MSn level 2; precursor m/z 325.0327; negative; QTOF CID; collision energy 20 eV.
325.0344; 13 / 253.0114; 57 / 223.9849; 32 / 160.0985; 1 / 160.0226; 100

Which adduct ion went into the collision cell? [M-H]-
Formula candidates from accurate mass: C13H14N2O4S2 (+1.5 ppm), C10H15FN2O5S2 (-2.0 ppm), C8H9F3N6O3S (-2.8 ppm), C19H9F3S (+7.0 ppm), C8H18ClF2N2O3PS (-10.0 ppm); 105 CHNOPSFCl formulas within 10 ppm
Deduce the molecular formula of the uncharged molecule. C13H14N2O4S2
Write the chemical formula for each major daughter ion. 253.0114 C10H9N2O2S2-, 223.9849 C9H6NO2S2-, 160.0226 C9H6NS-
Q: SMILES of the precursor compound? CC(C(=O)O)N(C)S(=O)(=O)c1csc(-c2ccccc2)n1
